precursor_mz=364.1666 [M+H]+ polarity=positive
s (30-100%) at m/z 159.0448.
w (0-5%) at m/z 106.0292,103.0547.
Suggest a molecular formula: C21H21N3O3. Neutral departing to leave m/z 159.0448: C11H15N3O. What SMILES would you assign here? N1(C(=O)c2oc3ccccc3c2C)CCC(NC(=O)c2cccnc2)CC1. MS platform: Bruker timsTOF Pro 2. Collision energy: 40 eV. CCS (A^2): 187.3.
